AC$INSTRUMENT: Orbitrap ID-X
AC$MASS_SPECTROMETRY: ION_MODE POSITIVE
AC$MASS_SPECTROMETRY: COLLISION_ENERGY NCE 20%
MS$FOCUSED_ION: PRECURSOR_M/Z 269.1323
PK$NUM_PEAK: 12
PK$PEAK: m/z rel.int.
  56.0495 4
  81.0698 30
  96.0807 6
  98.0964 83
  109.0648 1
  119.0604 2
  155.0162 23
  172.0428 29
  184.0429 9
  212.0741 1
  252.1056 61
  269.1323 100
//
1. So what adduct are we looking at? [M+H]+
2. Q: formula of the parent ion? C13H21N2O2S+
3. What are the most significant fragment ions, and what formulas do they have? 252.1056 C13H18NO2S+; 172.0428 C7H10NO2S+; 155.0162 C7H7O2S+; 98.0964 C6H12N+; 81.0698 C6H9+
4. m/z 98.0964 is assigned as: C6H12N+
5. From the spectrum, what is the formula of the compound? C13H20N2O2S
6. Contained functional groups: primary amine; sulfonamide; benzene ring
7. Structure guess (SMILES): c1cc(C)ccc1S(=O)(=O)NC1CCCCC1N
